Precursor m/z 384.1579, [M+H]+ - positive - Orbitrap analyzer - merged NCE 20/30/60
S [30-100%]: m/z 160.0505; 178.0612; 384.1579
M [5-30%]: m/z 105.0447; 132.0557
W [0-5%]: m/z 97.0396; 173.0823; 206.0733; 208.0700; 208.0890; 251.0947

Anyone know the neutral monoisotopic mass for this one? 383.1513
Write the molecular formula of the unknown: C20H22ClN5O
Annotated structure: Cc1ccc(Cl)cc1N1CCC(CNC(=O)c2c(C)nn3cccnc23)C1
